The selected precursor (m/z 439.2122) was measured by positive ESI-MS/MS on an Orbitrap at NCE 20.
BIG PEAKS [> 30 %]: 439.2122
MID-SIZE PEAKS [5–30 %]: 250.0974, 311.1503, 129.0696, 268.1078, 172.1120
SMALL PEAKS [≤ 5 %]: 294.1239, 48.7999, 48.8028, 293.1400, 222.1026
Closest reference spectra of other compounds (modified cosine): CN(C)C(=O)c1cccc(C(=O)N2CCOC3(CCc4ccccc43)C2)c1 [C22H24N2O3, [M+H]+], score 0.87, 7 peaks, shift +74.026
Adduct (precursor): [M+H]+
Formulas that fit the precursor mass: C27H26N4O2 (-1.5 ppm), C14H31ClN10O2S (+2.0 ppm), C22H29F3N4S (-3.6 ppm), C16H28F6N4O3 (-3.7 ppm); 73 CHNOPSFCl formulas within 5 ppm
Provide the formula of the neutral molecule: C27H26N4O2
Which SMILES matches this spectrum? c1(C)nn(C)c2nc(-c3ccccc3)cc(C(=O)N3CCOC4(CCc5ccccc54)C3)c12
